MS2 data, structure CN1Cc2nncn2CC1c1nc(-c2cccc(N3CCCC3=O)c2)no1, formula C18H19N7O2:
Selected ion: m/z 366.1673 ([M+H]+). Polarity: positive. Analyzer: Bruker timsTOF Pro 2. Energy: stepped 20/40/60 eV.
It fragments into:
major, >30%: 137.0833 [C6H9N4+]	366.1685 [C18H20N7O2+]. moderate, 5-30%: 82.0656	96.0565 [C4H6N3+]	109.0769	160.0765 [C10H10NO+]	202.0981 [C11H12N3O+]. minor, <5%: 68.0500 [C4H6N+]	70.0404 [C2H4N3+]	111.0674 [C4H7N4+]	123.0674 [C5H7N4+]	132.0454 [C8H6NO+]	174.0934	228.0768 [C12H10N3O2+]	255.1246 [C14H15N4O+]	256.1322.
CCS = 180.5
